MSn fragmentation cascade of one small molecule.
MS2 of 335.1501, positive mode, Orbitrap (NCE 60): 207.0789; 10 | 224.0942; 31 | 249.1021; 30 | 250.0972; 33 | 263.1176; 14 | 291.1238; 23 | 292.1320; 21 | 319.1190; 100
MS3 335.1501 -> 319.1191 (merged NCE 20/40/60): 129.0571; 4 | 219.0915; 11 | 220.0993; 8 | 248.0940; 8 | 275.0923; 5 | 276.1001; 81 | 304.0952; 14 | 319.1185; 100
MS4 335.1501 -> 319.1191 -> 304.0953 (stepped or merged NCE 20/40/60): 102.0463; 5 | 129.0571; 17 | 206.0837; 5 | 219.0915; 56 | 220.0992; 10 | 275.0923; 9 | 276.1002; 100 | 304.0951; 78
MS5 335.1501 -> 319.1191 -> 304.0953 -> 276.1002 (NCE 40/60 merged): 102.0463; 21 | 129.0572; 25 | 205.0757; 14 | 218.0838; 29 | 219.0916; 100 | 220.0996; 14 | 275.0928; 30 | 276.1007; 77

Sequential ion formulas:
C19H19N4O2+ -(CH4)-> C18H15N4O2+ -(CH3)-> C17H12N4O2+ -(CO)-> C16H12N4O+
{"adduct": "[M+H]+", "formula": "C19H18N4O2", "class": "Benzimidazoles / Phenylbenzimidazoles", "smiles": "COc1ccc(-c2nc3ccc(C4=NNC(=O)CC4C)cc3[nH]2)cc1", "name": "pimobendan"}
